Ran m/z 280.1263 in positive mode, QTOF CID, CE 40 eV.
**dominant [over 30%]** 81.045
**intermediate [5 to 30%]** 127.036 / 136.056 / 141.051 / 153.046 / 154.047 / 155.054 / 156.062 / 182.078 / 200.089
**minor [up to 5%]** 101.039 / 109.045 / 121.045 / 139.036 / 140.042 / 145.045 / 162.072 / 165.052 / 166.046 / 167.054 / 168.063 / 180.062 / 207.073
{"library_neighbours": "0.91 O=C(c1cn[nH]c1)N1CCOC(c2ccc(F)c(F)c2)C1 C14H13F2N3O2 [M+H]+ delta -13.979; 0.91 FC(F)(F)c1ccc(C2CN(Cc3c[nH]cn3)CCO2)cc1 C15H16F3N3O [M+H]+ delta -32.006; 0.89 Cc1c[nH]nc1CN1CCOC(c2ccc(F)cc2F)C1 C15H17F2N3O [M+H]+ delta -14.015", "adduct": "[M+H]+", "neutral_mass": "279.1183", "formula": "C14H15F2N3O", "fragments": "200.089 C10H12F2NO+, 182.078 C10H10F2N+, 156.062 C8H8F2N+, 155.054 C8H7F2N+, 154.047 C8H6F2N+, 141.051 C8H7F2+, 127.036 C7H5F2+, 81.045 C4H5N2+", "smiles": "Fc1ccc(C2CN(Cc3c[nH]cn3)CCO2)c(F)c1"}
